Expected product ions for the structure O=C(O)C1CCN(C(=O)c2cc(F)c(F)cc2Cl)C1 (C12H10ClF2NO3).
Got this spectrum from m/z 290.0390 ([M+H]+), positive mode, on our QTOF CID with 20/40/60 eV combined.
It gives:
Intense [30-100%]: m/z 174.9779
Moderate [5-30%]: m/z 96.9844, 146.9818, 272.0286, 290.0389
Faint [0-5%]: m/z 112.0129
Collision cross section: 155.9
